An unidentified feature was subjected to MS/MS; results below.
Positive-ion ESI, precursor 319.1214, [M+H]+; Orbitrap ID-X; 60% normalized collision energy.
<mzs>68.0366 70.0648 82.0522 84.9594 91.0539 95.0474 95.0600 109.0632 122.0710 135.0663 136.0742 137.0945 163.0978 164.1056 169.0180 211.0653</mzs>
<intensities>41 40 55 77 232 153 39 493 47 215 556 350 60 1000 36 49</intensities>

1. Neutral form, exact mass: 318.1150
2. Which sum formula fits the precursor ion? C15H19N4O2S+
3. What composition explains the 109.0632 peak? C5H7N3+
4. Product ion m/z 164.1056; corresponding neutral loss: C7H7O2S
5. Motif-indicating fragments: 91.0539 = benzyl/tropylium; 70.0648 = pyrrolinium (proline/pyrrolidine immonium)
6. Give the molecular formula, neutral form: C15H18N4O2S
7. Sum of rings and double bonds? 9
8. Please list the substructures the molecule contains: aniline nitrogen, sulfonamide, benzene ring, pyrrolidine, pyrimidine
9. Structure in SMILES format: O=S(=O)(Cc1ccccc1)Nc1cnc(N2CCCC2)nc1
